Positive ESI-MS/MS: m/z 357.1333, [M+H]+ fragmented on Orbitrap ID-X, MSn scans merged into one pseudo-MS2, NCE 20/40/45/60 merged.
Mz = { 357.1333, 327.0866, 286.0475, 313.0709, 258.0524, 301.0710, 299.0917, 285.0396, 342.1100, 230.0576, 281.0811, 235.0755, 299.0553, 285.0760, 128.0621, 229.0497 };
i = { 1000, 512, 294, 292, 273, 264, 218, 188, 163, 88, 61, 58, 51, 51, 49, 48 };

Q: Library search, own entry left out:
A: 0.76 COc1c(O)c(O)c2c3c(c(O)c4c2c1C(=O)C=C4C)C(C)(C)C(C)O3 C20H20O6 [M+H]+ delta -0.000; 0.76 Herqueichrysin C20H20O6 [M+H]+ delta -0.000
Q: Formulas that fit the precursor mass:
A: C20H20O6 (+0.1 ppm), C12H22ClFN4O5 (-0.7 ppm), C17H12N10 (+3.9 ppm), C21H21FO2S (+3.9 ppm), C13H18ClFN8O (-4.5 ppm); 43 CHNOPSFCl formulas within 5 ppm
Q: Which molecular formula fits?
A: C20H20O6
Q: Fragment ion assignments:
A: 327.0866 C18H15O6+, 313.0709 C17H13O6+, 286.0475 C15H10O6+
Q: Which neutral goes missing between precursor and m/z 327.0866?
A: C2H6
